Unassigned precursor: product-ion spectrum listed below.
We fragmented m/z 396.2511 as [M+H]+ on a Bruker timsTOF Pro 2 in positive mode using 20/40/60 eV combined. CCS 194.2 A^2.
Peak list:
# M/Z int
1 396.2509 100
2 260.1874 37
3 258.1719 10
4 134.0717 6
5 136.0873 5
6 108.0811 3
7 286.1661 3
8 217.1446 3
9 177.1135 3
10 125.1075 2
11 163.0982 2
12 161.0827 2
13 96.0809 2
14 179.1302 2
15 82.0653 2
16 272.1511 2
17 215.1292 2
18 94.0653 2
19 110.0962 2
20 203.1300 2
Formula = C21H29N7O
Smiles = CN1CC2CN(c3cc4c(nn3)CCN(C(=O)NCC3(CC#N)CC3)C4)CC2C1
